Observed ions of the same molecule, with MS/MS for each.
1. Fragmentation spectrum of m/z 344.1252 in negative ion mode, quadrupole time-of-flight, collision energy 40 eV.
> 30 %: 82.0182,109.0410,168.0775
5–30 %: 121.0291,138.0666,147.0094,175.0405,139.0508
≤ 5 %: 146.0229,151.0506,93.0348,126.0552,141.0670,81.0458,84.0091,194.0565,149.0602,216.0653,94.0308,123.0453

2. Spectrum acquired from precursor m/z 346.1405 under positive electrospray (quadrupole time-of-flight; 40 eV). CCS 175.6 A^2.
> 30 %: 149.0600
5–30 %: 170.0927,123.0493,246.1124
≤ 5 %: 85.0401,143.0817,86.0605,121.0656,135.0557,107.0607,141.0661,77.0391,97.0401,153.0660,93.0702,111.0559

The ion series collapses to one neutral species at 345.1325 from 344.1252 as [M-H]-, 345.1332 from 346.1405 as [M+H]+.
{"formula": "C17H19N3O5", "fragments": "from the [M-H]- precursor, 168.0775 C7H10N3O2-, 138.0666 C6H8N3O-, 121.0291 C7H5O2-, 109.0410 C5H5N2O-, 82.0182 C3H2N2O-", "smiles": "O=C(Cc1ccc2c(c1)OCCO2)NC1COCC1Oc1cn[nH]c1"}
